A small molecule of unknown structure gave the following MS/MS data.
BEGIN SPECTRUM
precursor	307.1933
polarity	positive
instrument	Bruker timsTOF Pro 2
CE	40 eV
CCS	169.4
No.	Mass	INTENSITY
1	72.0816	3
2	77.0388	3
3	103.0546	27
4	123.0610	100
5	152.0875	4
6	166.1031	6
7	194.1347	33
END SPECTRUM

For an [M+H]+ ion, the uncharged species has mass 307.1933 - 1.0073 = 306.1860 Da.
Mass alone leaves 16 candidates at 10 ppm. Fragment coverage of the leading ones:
C16H23FN4O +1.4 ppm, 100%
C15H30O4S -1.5 ppm, 24%
C11H23F5N4 +5.7 ppm, 20%
C9H20F2N10 +6.5 ppm, 85%
C11H26N6O2S +7.3 ppm, 26%
The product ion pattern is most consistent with C16H23FN4O (mass error +1.4 ppm, RDBE 7).
Diagnostic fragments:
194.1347 C12H17FN+, loss of C4H7N3O
166.1031 C10H13FN+, loss of C6H11N3O
152.0875 C9H11FN+, loss of C7H13N3O
123.0610 C8H8F+, loss of C8H16N4O
103.0546 C8H7+, loss of C8H17FN4O
We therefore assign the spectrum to CCCN(CCc1cccc(F)c1)Cc1nc(N(C)C)no1, a compound of formula C16H23FN4O.
